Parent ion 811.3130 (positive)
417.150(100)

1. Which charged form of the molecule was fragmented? [2M+Na]+
2. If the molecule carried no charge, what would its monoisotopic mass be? 394.1617
3. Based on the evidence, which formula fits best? C19H21F3N4O2
4. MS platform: Bruker timsTOF Pro 2
5. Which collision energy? 20 eV
6. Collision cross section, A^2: 280.1
